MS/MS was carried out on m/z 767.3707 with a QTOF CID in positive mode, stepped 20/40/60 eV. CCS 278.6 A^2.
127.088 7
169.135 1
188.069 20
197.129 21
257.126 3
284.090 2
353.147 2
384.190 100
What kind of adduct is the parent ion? [2M+H]+
What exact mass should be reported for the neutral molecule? 383.1821
Formula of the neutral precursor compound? C19H24F3N3O2
Annotated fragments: 384.190 C19H25F3N3O2+, 197.129 C10H17N2O2+, 127.088 C6H11N2O+
Key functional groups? amide; lactam; secondary amine; benzene ring; piperazine; trifluoromethyl
Compound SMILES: CC1CN(C(=O)C2CCC(=O)N(C)C2c2ccc(C(F)(F)F)cc2)CCN1
